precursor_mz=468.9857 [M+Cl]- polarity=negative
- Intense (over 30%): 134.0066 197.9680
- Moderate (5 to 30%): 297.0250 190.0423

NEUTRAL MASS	434.0162
CANDIDATE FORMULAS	C19H15ClN2O4S2 (+0.3 ppm), C17H9ClF2N6O2S (-0.3 ppm), C19H13Cl2FN4OS (-1.9 ppm), C16H7F5N2O7 (-2.4 ppm), C11H4F5N10O2P (-3.1 ppm); 185 CHNOPSFCl formulas within 5 ppm
FORMULA	C19H15ClN2O4S2
CLASS	Organoheterocyclic compounds > Benzothiazoles
SMILES	O=C(O)CCCc1cc2cc(Cl)ccc2n1S(=O)(=O)c1ccc2ncsc2c1
NAME	Lanifibranor
INSTRUMENT	Orbitrap ID-X
COLLISION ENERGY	NCE 60
